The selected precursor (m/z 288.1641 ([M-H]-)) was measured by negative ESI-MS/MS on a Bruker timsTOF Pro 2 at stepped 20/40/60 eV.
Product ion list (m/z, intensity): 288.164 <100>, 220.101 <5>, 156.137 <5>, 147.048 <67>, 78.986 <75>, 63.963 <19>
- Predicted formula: C14H27NO3S
- Moieties: amide
- What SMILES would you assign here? CCC(CC)(CC)NC(=O)CS(=O)(=O)C1CCCC1
